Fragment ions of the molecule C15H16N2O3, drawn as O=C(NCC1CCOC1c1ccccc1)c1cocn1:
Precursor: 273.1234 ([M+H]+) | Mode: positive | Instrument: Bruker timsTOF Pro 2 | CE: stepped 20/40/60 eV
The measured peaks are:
large (over 30%)	96.009 125.035
medium (5 to 30%)	91.054 113.036 115.055 128.063 143.086 161.096
small (up to 5%)	68.013 117.070 127.054
